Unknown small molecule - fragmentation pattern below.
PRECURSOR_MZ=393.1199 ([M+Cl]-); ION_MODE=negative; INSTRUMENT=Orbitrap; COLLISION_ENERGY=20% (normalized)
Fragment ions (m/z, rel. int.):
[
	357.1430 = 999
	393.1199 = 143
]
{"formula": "C17H21F3N2O3", "smiles": "CC(=O)Nc1cc(C(=O)NC2CCC(CO)CC2)cc(C(F)(F)F)c1"}
